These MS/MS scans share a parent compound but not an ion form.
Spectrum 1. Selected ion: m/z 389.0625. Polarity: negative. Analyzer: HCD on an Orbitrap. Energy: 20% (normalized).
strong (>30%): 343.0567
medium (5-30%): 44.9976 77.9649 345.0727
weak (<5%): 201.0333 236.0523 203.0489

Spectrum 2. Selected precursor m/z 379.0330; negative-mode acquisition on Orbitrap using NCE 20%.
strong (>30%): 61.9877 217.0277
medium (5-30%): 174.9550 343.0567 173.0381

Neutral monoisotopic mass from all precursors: 344.0643 from 389.0625 as [M+HCOO]-; 344.0636 from 379.0330 as [M+Cl]-.
{"formula": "C14H14F2N2O4S", "fragments": "from the [M+Cl]- precursor, 343.0567 C14H13F2N2O4S-", "smiles": "CCN1C=C(C(=O)OCc2cc(F)cc(F)c2)C(C)=NS1(=O)=O", "name": "3,5-DIFLUOROBENZYL 2-ETHYL-5-METHYL-2H-1,2,6-THIADIAZINE-4-CARBOXYLATE 1,1-DIOXIDE"}
